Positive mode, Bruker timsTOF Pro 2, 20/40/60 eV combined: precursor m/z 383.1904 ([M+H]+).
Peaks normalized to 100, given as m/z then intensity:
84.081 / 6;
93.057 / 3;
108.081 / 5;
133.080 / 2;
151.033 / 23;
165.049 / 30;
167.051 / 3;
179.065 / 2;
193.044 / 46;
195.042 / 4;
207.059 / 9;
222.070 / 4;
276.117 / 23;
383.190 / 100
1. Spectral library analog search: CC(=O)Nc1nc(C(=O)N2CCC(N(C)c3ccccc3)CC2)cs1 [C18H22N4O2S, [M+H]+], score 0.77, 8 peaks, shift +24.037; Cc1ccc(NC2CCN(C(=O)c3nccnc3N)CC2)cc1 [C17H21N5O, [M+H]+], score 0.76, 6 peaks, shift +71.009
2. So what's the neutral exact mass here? 382.1827
3. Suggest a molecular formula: C21H26N4OS
4. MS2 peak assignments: 276.117 C14H18N3OS+, 222.070 C10H12N3OS+, 207.059 C10H11N2OS+, 193.044 C9H9N2OS+, 165.049 C8H9N2S+, 151.033 C7H7N2S+, 108.081 C7H10N+, 84.081 C5H10N+
5. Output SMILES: Cc1cn2c(CCC(=O)N3CCC(N(C)c4ccccc4)CC3)csc2n1
6. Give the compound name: 1-{4-[methyl(phenyl)amino]piperidin-1-yl}-3-{6-methylimidazo[2,1-b][1,3]thiazol-3-yl}propan-1-one
